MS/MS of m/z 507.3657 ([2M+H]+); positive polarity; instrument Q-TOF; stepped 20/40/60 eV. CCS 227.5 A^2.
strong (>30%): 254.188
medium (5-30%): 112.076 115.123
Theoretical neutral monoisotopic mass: 253.1790. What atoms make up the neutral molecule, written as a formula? C13H23N3O2. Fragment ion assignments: 254.188 C13H24N3O2+, 115.123 C6H15N2+, 112.076 C6H10NO+. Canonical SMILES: CCN1CCN(C(=O)C2CC(C)CC(=O)N2)CC1.
